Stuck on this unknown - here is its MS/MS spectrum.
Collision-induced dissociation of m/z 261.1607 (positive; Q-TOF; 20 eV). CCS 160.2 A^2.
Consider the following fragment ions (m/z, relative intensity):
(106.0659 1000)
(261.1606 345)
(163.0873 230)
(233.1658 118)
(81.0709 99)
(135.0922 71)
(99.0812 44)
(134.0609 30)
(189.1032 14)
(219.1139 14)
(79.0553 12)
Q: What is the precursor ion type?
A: [M+H]+
Q: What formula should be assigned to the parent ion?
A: C15H21N2O2+
Q: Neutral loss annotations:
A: CO (carbon monoxide) to 233.1658
Q: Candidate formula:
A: C15H20N2O2
Q: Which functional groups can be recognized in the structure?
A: lactam, tertiary amine, benzene ring
Q: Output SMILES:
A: CC1CC(N2CC(=O)Nc3ccccc3C2)CCO1
Q: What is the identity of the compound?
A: rac-4-[(2R,4R)-2-methyloxan-4-yl]-2,3,4,5-tetrahydro-1H-1,4-benzodiazepin-2-one
